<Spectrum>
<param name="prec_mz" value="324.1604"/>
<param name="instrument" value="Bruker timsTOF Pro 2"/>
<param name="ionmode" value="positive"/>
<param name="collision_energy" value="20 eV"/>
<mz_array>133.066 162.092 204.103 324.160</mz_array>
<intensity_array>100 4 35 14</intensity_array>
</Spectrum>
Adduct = [M+H]+
Neutral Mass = 323.1521
Candidate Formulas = C20H21NO3 (+3.0 ppm), C18H18FN5 (-4.6 ppm), C15H19F2N5O (-8.2 ppm), C10H25N7OS2 (-9.5 ppm); 32 CHNOPSFCl formulas within 10 ppm
Formula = C20H21NO3
Precursor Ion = C20H22NO3+
Smiles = Cc1ccc2c(c1)CN(C(=O)C1OCCc3ccccc31)CCO2
Name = 4-(3,4-dihydro-1H-2-benzopyran-1-carbonyl)-7-methyl-2,3,4,5-tetrahydro-1,4-benzoxazepine
